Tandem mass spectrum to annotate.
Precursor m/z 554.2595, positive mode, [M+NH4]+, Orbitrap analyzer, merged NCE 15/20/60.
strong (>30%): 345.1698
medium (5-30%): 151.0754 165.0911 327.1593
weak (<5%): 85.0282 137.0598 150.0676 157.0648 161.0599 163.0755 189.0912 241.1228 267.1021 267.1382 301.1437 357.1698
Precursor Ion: C27H40NO11+
Fragments: 345.1698 C20H25O5+; 327.1593 C20H23O4+; 165.0911 C10H13O2+; 151.0754 C9H11O2+; 150.0676 C9H10O2+
Formula: C27H36O11
Rdbe: 10
Smiles: O(C)c1cc(CCCO)cc2c1OC(c1ccc(OC)c(OC)c1)C2COC1OC(CO)C(O)C(O)C1O
